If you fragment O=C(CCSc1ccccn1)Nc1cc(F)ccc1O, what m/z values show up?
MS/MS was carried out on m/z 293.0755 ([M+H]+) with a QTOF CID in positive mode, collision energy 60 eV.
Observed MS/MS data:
质荷比  相对强度  归属
71.0295  20
78.0340  999  C5H4N+
83.0294  82  C5H4F+
98.0402  441  C5H5FN+
109.0454  21  C7H6F+
111.0242  95  C6H4FO+
112.0218  963  C5H6NS+
114.0172  48
126.0353  136  C6H5FNO+
128.0515  29  C6H7FNO+
Collision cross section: 165.6
